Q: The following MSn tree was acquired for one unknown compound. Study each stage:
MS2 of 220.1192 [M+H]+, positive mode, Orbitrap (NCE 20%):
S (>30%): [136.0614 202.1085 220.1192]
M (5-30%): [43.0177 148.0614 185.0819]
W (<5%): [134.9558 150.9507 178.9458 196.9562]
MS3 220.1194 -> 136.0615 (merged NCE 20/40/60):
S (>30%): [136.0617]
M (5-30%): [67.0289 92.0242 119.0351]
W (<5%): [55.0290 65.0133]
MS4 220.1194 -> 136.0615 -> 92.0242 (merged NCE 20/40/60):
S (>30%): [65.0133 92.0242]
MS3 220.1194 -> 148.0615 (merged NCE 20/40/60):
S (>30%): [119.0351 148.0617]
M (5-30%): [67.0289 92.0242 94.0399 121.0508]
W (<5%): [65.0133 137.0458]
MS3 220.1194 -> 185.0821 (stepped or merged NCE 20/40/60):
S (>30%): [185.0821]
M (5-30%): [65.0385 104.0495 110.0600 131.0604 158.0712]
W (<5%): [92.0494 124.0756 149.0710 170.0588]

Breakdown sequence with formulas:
C10H14N5O+ -(C5H8O)-> C5H6N5+ -(CH4N2)-> C4H2N3+
C10H14N5O+ -(C4H8O)-> C6H6N5+
C10H14N5O+ -(H5NO)-> C10H9N4+
- Empirical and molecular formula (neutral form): C10H13N5O
- Assigned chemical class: Imidazopyrimidines
- Classify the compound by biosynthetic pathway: Alkaloids > Pseudoalkaloids
- Proposed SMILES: CC(=CCNc1ncnc2nc[nH]c12)CO
- Library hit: trans-Zeatin
